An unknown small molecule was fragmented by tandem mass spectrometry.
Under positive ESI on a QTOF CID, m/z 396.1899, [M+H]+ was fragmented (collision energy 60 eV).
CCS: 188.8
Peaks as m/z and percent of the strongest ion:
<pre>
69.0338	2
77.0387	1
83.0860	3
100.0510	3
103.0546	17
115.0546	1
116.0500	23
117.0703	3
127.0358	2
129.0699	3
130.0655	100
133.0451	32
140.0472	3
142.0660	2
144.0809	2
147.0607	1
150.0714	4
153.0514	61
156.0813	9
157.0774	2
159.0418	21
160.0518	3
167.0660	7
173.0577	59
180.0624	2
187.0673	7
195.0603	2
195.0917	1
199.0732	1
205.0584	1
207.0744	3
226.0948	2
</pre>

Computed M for [M+H]+: 396.1899 - 1.0073 = 395.1826
How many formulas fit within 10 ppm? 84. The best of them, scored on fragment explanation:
C15H22FN9O3 -0.9 ppm, 99%
C20H24F3N3O2 +1.4 ppm, 99%
C18H21N9O2 +2.0 ppm, 99%
C16H26N7O3P -2.2 ppm, 99%
C23H23F2N3O +4.3 ppm, 99%
Although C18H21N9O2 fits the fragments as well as C20H24F3N3O2 does, the formula is C20H24F3N3O2 (+1.4 ppm, RDBE 9).
Sub-formulas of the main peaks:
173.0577 C9H8F3+, loss of C11H17N3O2
167.0660 C10H9F2+, loss of C10H16FN3O2
159.0418 C8H6F3+, loss of C12H19N3O2
153.0514 C9H7F2+, loss of C11H18FN3O2
133.0451 C9H6F+, loss of C11H19F2N3O2
103.0546 C8H7+, loss of C12H18F3N3O2
Note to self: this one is CC(Cc1nc(CC(=O)NC2CCCCC2)no1)c1cccc(C(F)(F)F)c1, C20H24F3N3O2.
Caveat: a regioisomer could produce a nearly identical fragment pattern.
